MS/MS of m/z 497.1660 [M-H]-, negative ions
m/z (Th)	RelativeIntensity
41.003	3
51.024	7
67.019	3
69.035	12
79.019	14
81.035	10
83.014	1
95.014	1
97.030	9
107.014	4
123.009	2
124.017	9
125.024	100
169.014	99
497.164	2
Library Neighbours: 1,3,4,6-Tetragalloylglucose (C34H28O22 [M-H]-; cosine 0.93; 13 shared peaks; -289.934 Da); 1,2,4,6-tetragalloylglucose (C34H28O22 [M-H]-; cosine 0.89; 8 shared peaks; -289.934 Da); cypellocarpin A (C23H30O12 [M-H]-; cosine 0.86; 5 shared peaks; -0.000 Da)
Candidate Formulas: C23H30O12 (-0.9 ppm), C26H20F2N8O (+0.9 ppm), C19H26N6O10 (+4.5 ppm), C21H35FO8S2 (-4.9 ppm); 198 CHNOPSFCl formulas within 5 ppm
Formula: C23H30O12
Fragments: 169.014 C7H5O5-, 125.024 C6H5O3-, 81.035 C5H5O-, 79.019 C5H3O-, 69.035 C4H5O-
Diagnostic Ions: 169.014 = gallate
Class: Lipids and lipid-like molecules > Saccharolipids
Np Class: Shikimates and Phenylpropanoids > Phenolic acids (C6-C1)
Smiles: CC(C)(O)C1CC=C(C(=O)OCC2OC(Oc3c(O)cc(C(=O)O)cc3O)C(O)C(O)C2O)CC1
Reported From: Eucalyptus globulus
Instrument: Orbitrap ID-X, MSn scans merged into one pseudo-MS2
Collision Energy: stepped or merged NCE 20/30/40/60
